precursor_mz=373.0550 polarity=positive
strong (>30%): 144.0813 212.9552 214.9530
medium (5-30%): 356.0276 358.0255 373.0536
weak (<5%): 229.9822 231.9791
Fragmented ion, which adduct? [M+H]+. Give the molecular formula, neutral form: C18H17BrN2O2. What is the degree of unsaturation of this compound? 11. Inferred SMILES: COc1ccc(C(=O)NCCc2c[nH]c3ccccc23)cc1Br. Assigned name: 3-bromo-N-[2-(1H-indol-3-yl)ethyl]-4-methoxybenzamide. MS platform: Bruker timsTOF Pro 2. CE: 20 eV. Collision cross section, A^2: 177.4.
